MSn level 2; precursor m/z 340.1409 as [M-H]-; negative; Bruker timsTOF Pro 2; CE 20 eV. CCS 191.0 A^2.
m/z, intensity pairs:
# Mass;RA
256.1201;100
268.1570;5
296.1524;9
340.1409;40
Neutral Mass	341.1488
Formula	C17H19N5O3
Precursor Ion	C17H18N5O3-
Smiles	O=C(O)c1ccc(C(=O)N2CCCC(c3nncn3C3CC3)C2)nc1
Name	6-[3-(4-cyclopropyl-4H-1,2,4-triazol-3-yl)piperidine-1-carbonyl]pyridine-3-carboxylic acid
